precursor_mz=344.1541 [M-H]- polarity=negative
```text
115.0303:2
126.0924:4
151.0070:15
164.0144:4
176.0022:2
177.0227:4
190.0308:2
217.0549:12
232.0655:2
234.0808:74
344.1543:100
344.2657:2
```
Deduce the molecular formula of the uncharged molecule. C19H24ClN3O
Can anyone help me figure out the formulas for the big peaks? 234.0808 C12H13ClN3-, 217.0549 C12H10ClN2-, 151.0070 C7H4ClN2-
Canonical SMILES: O=C(C1CCCCC1)N1CCCCC1c1nc2cc(Cl)ccc2[nH]1
Instrument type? Bruker timsTOF Pro 2
Collision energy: 20/40/60 eV combined
Collision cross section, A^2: 188.1
